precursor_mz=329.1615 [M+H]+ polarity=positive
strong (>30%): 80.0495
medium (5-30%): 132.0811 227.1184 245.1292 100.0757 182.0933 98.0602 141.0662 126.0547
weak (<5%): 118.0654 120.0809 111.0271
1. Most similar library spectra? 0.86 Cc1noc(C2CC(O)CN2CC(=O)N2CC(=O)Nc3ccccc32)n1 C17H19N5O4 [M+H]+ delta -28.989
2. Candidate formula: C17H20N4O3
3. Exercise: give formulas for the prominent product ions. 245.1292 C14H17N2O2+, 227.1184 C14H15N2O+, 182.0933 C8H12N3O2+, 141.0662 C6H9N2O2+, 132.0811 C9H10N+, 100.0757 C5H10NO+, 98.0602 C5H8NO+, 80.0495 C5H6N+
4. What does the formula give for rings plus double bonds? 10
5. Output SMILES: Cc1noc(C2CC(O)CN2CC(=O)N2CCc3ccccc32)n1
6. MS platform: Bruker timsTOF Pro 2
7. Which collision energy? 40 eV
8. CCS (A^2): 180.1
